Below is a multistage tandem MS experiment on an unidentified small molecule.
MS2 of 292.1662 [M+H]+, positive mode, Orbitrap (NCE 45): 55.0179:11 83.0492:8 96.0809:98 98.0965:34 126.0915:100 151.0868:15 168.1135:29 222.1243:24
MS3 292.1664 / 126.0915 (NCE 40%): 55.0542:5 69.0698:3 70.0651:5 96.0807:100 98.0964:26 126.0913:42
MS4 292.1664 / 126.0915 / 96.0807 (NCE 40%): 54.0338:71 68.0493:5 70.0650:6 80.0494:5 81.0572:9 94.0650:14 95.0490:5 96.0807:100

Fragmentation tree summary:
C15H22N3O3+, minus C8H10N2O2 gives C7H12NO+, minus CH2O gives C6H10N+
Q: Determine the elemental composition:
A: C15H21N3O3
Q: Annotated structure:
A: C1CC2COC(c3noc(C4CC45CCOC5)n3)CN2C1
